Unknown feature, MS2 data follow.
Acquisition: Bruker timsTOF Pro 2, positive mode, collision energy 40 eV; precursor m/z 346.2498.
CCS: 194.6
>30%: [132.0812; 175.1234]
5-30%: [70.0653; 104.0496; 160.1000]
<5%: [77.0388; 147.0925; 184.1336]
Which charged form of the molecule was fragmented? [M+H]+. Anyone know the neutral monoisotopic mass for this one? 345.2416. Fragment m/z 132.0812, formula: C9H10N+. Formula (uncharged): C20H31N3O2. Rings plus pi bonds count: 7. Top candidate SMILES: COCC1CCN(C(=O)CCN2CCN(c3ccccc3)CC2)CC1.
